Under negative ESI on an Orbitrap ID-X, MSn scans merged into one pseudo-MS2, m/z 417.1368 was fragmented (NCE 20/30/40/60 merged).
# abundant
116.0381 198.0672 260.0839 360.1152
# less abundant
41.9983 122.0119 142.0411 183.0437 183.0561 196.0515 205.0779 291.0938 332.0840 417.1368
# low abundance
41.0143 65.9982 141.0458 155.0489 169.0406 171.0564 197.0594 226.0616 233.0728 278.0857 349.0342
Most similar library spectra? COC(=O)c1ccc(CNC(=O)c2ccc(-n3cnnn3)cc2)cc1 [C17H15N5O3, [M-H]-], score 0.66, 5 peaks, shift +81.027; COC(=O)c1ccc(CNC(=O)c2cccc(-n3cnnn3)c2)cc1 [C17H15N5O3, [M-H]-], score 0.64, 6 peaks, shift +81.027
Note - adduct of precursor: [M-H]-
MolecularFormula: C23H19FN4O3
What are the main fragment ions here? 260.0839 C13H11FN3O2-; 198.0672 C11H8N3O-; 116.0381 C7H4N2-
Which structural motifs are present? amide, lactam, benzene ring, aryl fluoride, alkyne
Annotated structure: C#CCNC(=O)c1cccc(-c2noc(C3CC(=O)N(C)C3c3ccc(F)cc3)n2)c1
